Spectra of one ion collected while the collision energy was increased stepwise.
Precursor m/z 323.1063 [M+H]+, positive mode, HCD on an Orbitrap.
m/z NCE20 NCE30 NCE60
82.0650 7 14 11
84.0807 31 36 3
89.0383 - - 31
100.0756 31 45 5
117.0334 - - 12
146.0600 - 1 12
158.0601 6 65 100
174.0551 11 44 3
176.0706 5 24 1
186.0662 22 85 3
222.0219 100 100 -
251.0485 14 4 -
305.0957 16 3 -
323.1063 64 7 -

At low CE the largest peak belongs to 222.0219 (C10H8NO3S+); by high CE, 158.0601 (C10H8NO+) is largest.
- Major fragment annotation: 305.0957 C15H17N2O3S+, 251.0485 C11H11N2O3S+, 222.0219 C10H8NO3S+, 158.0601 C10H8NO+, 146.0600 C9H8NO+, 100.0756 C5H10NO+, 84.0807 C5H10N+, 82.0650 C5H8N+
- Which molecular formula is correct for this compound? C15H18N2O4S
- Proposed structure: c1cc(S(=O)(=O)N2CCC(CO)C2)ccc1-c1coc(C)n1
